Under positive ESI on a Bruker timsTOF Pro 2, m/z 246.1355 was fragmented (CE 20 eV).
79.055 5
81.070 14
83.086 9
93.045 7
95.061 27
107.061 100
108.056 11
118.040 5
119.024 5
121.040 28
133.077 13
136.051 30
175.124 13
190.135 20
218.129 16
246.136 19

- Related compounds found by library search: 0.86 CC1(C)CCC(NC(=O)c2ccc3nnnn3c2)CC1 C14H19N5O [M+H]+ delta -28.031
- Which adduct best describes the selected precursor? [M+H]+
- Which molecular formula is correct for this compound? C12H15N5O
- Any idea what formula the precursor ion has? C12H16N5O+
- Assign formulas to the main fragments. 83.086 C6H11+, 81.070 C6H9+, 79.055 C6H7+
- What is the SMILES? O=C(NC1CCCCC1)c1ccc2nnnn2c1
